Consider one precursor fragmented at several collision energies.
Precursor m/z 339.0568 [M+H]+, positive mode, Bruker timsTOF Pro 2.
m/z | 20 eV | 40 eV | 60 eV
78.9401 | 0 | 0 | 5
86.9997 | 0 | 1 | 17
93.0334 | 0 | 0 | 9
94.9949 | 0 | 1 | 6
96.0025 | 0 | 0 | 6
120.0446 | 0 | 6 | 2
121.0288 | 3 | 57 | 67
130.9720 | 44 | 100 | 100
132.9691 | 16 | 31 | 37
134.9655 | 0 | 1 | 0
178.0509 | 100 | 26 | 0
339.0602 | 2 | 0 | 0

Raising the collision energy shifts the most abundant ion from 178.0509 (C9H8NO3+) to 130.9720 (C5H4ClS+).
fragments: 178.0509 C9H8NO3+; 130.9720 C5H4ClS+; 121.0288 C7H5O2+
formula: C15H15ClN2O3S
smiles: CN(Cc1ccc(Cl)s1)C(=O)c1ccc(OCC(N)=O)cc1
name: 4-(carbamoylmethoxy)-N-[(5-chlorothiophen-2-yl)methyl]-N-methylbenzamide
